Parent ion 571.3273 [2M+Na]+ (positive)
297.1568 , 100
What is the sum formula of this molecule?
C16H22N2O2
Instrument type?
Bruker timsTOF Pro 2
Which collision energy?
20 eV
Collision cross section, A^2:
244.4
